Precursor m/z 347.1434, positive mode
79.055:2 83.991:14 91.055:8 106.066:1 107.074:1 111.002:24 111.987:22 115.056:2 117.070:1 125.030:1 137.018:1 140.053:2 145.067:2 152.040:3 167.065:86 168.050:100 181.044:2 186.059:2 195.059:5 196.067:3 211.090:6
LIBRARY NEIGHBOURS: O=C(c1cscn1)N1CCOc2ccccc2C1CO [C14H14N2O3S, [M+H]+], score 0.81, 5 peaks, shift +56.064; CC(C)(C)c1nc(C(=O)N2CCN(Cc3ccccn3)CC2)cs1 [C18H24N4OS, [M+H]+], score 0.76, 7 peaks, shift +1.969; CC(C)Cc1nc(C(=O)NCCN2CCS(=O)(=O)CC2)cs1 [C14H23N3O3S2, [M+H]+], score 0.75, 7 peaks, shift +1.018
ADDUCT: [M+H]+
CANDIDATE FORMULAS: C13H25F3N2OS2 (+0.2 ppm), C18H22N2O3S (+2.9 ppm), C14H28ClFO4S (-5.7 ppm); 79 CHNOPSFCl formulas within 10 ppm
FORMULA: C18H22N2O3S
FRAGMENTS: 168.050 C8H10NOS+; 167.065 C8H11N2S+; 111.002 C4H3N2S+
SMILES: CC(C)(C)c1nc(C(=O)N2CCOc3ccccc3C2CO)cs1
INSTRUMENT: Bruker timsTOF Pro 2
COLLISION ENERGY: 60 eV
CCS: 181.7
